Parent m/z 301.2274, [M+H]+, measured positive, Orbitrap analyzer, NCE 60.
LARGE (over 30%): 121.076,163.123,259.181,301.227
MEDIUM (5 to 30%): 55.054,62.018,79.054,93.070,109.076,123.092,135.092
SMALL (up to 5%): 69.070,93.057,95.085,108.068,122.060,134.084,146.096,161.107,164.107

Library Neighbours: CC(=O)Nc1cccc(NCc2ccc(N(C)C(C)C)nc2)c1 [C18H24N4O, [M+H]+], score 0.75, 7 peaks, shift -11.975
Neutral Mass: 300.2202
Candidate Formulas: C19H28N2O (-0.1 ppm), C16H29FN2O2 (-3.9 ppm), C14H28F4N2 (+4.2 ppm); 4 CHNOPSFCl formulas within 5 ppm
Formula: C19H28N2O
Smiles: O=C(CCC1CCCCC1)Nc1cccc(N2CCCC2)c1
